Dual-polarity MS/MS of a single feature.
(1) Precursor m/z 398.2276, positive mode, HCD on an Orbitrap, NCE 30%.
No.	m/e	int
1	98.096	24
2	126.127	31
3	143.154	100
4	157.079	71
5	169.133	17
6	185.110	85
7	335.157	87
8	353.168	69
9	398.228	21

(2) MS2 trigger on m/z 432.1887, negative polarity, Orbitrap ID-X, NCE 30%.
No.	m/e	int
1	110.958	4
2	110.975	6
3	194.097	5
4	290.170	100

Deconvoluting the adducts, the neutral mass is 397.2203 from 398.2276 as [M+H]+, 397.2193 from 432.1887 as [M+Cl]-.
formula	C23H31N3OS
fragments	from the [M+Cl]- precursor, 290.170 C16H24N3S-; 194.097 C14H12N-
smiles	CN(C)C1CCCCC1NC(=S)NC(c1ccccc1)C(O)c1ccccc1
